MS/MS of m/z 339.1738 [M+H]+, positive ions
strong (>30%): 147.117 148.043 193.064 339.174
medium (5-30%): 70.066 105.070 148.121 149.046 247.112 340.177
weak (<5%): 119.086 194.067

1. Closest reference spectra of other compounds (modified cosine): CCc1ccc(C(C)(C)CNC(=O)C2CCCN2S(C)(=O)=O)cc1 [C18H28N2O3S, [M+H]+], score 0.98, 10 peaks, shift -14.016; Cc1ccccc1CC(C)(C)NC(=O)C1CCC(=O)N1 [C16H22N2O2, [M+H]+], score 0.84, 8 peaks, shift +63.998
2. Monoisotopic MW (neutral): 338.1664
3. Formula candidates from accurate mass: C17H26N2O3S (+0.3 ppm), C14H28Cl2N4O (+7.4 ppm), C12H24ClFN6O2 (+9.4 ppm); 43 CHNOPSFCl formulas within 10 ppm
4. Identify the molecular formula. C17H26N2O3S
5. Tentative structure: Cc1ccc(C(C)(C)CNC(=O)C2CCCN2S(C)(=O)=O)cc1
6. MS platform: Bruker timsTOF Pro 2
7. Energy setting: 20 eV
8. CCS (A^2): 177.8
